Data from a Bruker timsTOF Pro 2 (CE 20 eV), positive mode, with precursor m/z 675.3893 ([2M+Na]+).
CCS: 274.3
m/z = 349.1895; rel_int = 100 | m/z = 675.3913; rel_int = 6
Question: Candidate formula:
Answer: C20H26N2O2
Question: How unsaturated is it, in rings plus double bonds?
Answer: 9
